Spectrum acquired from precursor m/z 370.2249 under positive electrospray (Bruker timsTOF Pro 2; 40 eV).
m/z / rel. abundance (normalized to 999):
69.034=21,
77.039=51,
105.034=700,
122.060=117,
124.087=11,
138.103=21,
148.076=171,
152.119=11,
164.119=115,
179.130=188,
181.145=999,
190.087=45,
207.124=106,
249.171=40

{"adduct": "[M+H]+", "neutral_mass": "369.2165", "candidate_formulas": "C16H35NO6S (-2.4 ppm), C20H27N5O2 (+3.1 ppm), C17H31N5O2S (-6.0 ppm), C15H25F2N9 (-6.7 ppm), C13H32N5O5P (+9.5 ppm); 34 CHNOPSFCl formulas within 10 ppm", "formula": "C20H27N5O2", "smiles": "CCc1nc(C2CCN(C(=O)CC(C)NC(=O)c3ccccc3)CC2)n[nH]1"}
